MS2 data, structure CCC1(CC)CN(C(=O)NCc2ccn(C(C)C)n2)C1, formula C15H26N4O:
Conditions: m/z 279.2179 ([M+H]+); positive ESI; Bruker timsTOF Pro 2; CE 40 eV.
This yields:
81.045 100
114.128 7
123.092 52
